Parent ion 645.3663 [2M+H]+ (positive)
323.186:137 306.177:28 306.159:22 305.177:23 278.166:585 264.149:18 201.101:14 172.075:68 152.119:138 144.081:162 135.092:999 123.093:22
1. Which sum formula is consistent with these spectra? C19H22N4O
2. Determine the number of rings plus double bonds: 11
3. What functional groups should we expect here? amide, benzene ring, indole, pyrazole
4. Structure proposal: Cc1cccc2c(CC(=O)NCc3[nH]nc4c3CCCC4)c[nH]c12
5. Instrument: Bruker timsTOF Pro 2
6. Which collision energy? 60 eV
7. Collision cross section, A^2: 250.2
